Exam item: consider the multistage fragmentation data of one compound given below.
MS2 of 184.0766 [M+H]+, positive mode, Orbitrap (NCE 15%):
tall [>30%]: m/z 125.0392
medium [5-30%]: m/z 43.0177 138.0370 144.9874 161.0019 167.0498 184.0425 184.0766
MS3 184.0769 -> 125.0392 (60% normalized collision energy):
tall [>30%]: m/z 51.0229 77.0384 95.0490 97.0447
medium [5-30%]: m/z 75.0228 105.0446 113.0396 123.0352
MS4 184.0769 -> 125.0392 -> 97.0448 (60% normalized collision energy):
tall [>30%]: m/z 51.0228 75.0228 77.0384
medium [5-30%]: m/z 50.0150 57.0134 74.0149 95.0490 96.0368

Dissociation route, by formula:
C9H11FNO2+ -(C2H5NO)-> C7H6FO+ -(CO)-> C6H6F+
What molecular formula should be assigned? C9H10FNO2. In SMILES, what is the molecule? NC(CC(=O)O)c1cccc(F)c1. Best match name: 3-amino-3-(3-fluorophenyl)propanoic acid.
